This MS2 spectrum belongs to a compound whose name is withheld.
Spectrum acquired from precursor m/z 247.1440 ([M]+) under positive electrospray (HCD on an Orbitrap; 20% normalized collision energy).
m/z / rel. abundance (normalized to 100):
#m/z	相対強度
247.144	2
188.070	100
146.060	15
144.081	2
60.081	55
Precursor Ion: C14H19N2O2+
Diagnostic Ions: 60.081 = protonated trimethylamine
Formula: C14H19N2O2+
Np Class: Alkaloids > Tryptophan alkaloids > Simple indole alkaloids
Groups: carboxylic acid; quaternary ammonium; benzene ring; indole
Smiles: C[N+](C)(C)C(Cc1c[nH]c2ccccc12)C(=O)O
Name: Hypaphorine
